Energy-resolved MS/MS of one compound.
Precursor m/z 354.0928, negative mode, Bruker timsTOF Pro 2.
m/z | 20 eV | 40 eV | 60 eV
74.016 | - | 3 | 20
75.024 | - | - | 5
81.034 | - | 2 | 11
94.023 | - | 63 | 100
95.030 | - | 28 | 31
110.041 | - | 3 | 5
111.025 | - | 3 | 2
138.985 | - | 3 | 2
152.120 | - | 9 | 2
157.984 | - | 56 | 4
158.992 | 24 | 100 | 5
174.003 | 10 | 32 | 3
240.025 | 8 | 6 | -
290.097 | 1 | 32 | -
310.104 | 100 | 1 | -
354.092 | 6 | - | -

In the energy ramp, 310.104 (C14H17FN3O2S-) starts as the base peak and 94.023 (C6H3F-) ends as it.
Adduct	[M-H]-
Formula	C15H18FN3O4S
Smiles	CC(C)CCn1ccc(NS(=O)(=O)c2ccc(C(=O)O)c(F)c2)n1
Name	2-fluoro-4-{[1-(3-methylbutyl)-1H-pyrazol-3-yl]sulfamoyl}benzoic acid
